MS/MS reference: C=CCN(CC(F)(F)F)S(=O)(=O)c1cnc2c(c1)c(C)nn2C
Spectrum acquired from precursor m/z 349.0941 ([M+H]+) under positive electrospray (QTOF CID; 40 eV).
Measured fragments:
107.061 3
119.060 3
121.076 3
133.064 3
136.087 7
138.053 6 C5H7F3N+
146.071 5 C8H8N3+
147.080 100
163.074 6
164.082 12
239.060 6 C9H11N4O2S+
307.046 3
CCS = 172.1
